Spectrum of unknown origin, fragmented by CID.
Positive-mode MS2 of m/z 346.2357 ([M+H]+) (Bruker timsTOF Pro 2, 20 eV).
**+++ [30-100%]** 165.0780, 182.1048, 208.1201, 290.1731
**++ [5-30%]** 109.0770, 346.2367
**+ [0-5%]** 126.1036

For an [M+H]+ ion, the uncharged species has mass 346.2357 - 1.0073 = 345.2284 Da.
Taking C17H27N7O from the 17 candidates at 10 ppm (+2.1 ppm error, RDBE 8).
Reading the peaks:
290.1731 C13H20N7O+, loss of butene (C4H8)
208.1201 C9H14N5O+, loss of C8H14N2
182.1048 C7H12N5O+, loss of C10H16N2
165.0780 C7H9N4O+, loss of C10H19N3
109.0770 C6H9N2+, loss of C11H19N5O
Structure: Cc1nn(C(C)(C)C)cc1C(C)NC(=O)Nc1cnc(N(C)C)nc1 (C17H27N7O).
